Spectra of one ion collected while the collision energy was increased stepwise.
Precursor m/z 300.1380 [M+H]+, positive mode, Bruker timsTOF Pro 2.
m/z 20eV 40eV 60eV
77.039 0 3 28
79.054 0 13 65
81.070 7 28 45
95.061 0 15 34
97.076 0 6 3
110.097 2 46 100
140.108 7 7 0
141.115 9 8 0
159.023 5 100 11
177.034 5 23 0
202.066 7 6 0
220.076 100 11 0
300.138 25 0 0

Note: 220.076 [C7H14N3O3S+] is the top peak at low CE, replaced by 110.097 [C7H12N+] once the energy is high.
1. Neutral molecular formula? C13H21N3O3S
2. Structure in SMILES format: Cc1nc(S(=O)(=O)N2CCOC3(CCCC3)C2)cn1C
